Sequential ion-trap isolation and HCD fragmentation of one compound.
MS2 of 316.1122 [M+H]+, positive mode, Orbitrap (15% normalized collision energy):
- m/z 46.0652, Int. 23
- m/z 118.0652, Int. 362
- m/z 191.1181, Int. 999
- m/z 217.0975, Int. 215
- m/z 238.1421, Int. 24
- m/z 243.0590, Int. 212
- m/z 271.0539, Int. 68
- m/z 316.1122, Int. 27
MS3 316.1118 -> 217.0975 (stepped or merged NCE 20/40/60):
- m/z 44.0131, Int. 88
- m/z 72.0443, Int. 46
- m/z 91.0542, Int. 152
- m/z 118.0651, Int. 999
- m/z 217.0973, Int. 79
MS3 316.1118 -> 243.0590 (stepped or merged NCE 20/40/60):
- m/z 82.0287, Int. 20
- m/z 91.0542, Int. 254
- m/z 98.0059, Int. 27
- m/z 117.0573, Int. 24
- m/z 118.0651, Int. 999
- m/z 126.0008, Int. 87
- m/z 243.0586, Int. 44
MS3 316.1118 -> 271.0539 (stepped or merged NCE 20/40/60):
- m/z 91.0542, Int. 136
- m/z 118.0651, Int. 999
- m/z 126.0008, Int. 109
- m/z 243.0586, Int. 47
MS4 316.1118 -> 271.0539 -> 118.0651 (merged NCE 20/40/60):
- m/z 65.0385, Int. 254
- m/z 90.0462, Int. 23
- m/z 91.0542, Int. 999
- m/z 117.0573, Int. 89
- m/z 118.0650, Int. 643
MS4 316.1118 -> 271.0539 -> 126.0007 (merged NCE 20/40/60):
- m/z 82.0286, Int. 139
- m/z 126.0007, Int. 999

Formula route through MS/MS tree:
C16H18N3O2S+ -(C4H5NS)-> C12H13N2O2+
C16H18N3O2S+ -(C3H7NO)-> C13H11N2OS+
C16H18N3O2S+ -(C2H7N)-> C14H11N2O2S+ -(C6H3NO2S)-> C8H8N+
C16H18N3O2S+ -(C2H7N)-> C14H11N2O2S+ -(C9H7NO)-> C5H4NOS+
{"formula": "C16H17N3O2S", "smiles": "CCNC(=O)C1Cc2ccccc2N1C(=O)Nc1cccs1"}
